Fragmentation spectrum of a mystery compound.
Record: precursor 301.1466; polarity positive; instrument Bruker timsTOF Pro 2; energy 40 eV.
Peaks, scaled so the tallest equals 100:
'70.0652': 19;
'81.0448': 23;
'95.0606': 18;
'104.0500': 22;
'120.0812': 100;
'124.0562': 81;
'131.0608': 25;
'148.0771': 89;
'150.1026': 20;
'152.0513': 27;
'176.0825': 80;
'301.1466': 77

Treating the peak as [M+H]+ leaves a neutral of 301.1466 - 1.0073 = 300.1393 Da.
Accurate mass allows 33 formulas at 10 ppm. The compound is C16H17FN4O (+2.3 ppm, 10 rings plus double bonds).
Peak-by-peak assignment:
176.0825 C9H10N3O+, loss of C7H8FN
152.0513 C8H7FNO+, loss of C8H11N3
150.1026 C8H12N3+, loss of C8H6FNO
131.0608 C8H7N2+, loss of C8H11FN2O
124.0562 C7H7FN+, loss of C9H11N3O
104.0500 C7H6N+, loss of C9H12FN3O
81.0448 C4H5N2+, loss of C12H13FN2O
Substructures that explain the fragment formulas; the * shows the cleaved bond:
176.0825 *C(=O)c1ccc(N2CCCC2)nn1
152.0513 *C(=O)Nc1c(C)cccc1F
150.1026 *c1ccc(N2CCCC2)nn1
124.0562 *Nc1c(C)cccc1F
The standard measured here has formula C16H17FN4O and structure Cc1cccc(F)c1NC(=O)c1ccc(N2CCCC2)nn1.
